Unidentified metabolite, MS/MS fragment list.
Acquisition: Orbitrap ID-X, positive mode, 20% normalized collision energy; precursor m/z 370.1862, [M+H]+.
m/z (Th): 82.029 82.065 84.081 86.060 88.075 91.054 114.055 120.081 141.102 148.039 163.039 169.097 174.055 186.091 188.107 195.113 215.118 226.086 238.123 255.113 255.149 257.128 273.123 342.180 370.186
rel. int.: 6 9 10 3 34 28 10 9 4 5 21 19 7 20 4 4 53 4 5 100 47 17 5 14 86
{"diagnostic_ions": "91.054 = benzyl/tropylium", "formula": "C19H23N5O3", "smiles": "C1COCCN1C(=O)c1cn(CC2CC(=O)N(Cc3ccccc3)C2)nn1"}
